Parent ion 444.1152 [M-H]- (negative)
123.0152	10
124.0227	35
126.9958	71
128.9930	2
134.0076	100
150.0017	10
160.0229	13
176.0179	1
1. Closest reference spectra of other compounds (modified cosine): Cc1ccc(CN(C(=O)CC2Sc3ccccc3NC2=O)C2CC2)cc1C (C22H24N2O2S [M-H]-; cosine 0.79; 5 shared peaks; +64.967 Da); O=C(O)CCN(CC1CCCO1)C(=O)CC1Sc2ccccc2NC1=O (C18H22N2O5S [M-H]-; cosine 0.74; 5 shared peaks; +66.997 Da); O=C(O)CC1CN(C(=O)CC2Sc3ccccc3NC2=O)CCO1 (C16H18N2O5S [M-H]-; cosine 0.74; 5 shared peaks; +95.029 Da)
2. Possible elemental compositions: C22H24ClN3O3S (-0.5 ppm), C21H13F2N9O (+3.1 ppm), C19H22ClF6NO2 (-4.2 ppm); 257 CHNOPSFCl formulas within 10 ppm
3. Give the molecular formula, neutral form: C22H24ClN3O3S
4. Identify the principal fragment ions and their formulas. 160.0229 C9H6NS-, 134.0076 C7H4NS-, 126.9958 C6H4ClO-, 124.0227 C6H6NS-, 123.0152 C6H5NS-
5. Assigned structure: O=C1Nc2ccccc2SC1CC(=O)N1CCN(CCOc2ccccc2Cl)CC1
6. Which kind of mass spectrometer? Bruker timsTOF Pro 2
7. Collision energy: 60 eV
8. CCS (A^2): 201.7
